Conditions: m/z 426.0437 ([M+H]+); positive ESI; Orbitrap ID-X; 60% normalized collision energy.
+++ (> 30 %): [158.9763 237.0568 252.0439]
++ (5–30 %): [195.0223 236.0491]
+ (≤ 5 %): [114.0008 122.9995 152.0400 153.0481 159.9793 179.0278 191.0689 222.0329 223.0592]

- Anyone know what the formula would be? C18H17Cl2N3O3S
- Functional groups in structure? methoxy; thioether; benzene ring; pyridine; pyrimidine; aryl chloride
- Canonical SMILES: COCc1cnc2c(c1SCc1ccc(Cl)cc1Cl)c(=O)n(C)c(=O)n2C
